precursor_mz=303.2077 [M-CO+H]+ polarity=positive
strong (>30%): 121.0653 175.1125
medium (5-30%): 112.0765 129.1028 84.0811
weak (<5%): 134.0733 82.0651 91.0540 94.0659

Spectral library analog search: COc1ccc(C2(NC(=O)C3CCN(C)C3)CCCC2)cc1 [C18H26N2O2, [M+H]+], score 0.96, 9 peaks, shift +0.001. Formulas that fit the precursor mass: C18H31ClO3 (-2.5 ppm), C19H26N2O3 (+3.0 ppm), C13H28F2N2O5 (-3.9 ppm), C19H26F4 (-5.2 ppm), C12H23FN8O2 (+7.7 ppm); 25 CHNOPSFCl formulas within 10 ppm. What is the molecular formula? C19H26N2O3. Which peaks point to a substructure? 91.0540 = benzyl/tropylium; 84.0811 = tetrahydropyridinium (piperidine type). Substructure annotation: amide; benzene ring; piperidine. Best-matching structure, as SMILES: CCNC(=O)CC1CCCCN1C(=O)c1cccc2c1CCOC2. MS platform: Bruker timsTOF Pro 2. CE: 40 eV. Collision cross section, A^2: 179.2.
